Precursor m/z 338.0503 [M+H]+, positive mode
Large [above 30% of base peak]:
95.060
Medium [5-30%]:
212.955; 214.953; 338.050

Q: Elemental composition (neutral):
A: C14H16BrN3O2
Q: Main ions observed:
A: 212.955 C8H6BrO2+; 95.060 C5H7N2+
Q: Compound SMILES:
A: COc1ccc(C(=O)N(C)Cc2nccn2C)cc1Br
Q: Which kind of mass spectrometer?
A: Bruker timsTOF Pro 2
Q: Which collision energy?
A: 20 eV
Q: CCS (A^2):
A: 173.4
